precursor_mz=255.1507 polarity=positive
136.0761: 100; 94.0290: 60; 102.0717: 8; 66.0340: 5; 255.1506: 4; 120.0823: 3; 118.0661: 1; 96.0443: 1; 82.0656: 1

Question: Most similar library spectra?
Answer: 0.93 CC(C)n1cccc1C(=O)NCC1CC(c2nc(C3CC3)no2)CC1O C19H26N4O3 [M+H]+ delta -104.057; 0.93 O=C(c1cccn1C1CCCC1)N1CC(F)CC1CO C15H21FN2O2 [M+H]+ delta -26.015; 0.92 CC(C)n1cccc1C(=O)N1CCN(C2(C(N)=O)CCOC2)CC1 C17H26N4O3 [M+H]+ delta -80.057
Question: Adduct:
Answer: [M+H]+
Question: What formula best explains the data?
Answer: C13H19FN2O2
Question: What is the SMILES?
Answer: OCC1CC(F)CN1C(=O)c1cccn1C(C)C
Question: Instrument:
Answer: Bruker timsTOF Pro 2
Question: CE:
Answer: 20/40/60 eV combined
Question: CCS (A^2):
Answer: 155.4
